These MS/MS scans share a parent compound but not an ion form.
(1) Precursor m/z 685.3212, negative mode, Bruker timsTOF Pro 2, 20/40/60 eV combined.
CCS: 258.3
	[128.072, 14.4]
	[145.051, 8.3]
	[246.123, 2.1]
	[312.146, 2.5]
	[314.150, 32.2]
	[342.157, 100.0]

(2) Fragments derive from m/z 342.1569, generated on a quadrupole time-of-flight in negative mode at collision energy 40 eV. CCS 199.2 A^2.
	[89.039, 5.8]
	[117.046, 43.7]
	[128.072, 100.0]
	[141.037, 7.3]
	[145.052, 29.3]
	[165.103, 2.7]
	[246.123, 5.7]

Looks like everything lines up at 343.1642 from 685.3212 as [2M-H]-; 343.1642 from 342.1569 as [M-H]- neutral.
{"formula": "C17H21N5O3", "fragments": "from the [M-H]- precursor, 145.052 C7H5N4-, 128.072 C6H10NO2-", "smiles": "CC1(C(=O)O)CCN(C(=O)CCCn2nnc(-c3ccccc3)n2)C1"}
